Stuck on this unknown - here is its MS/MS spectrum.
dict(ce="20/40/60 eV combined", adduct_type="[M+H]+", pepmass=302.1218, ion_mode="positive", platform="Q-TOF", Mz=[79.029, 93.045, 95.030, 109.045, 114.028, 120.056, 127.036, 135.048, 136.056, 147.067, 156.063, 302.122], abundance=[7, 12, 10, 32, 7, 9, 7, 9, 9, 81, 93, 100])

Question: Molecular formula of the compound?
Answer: C15H13F2N5
Question: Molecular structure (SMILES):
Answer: N#Cc1nccnc1N1CCN(c2cc(F)ccc2F)CC1
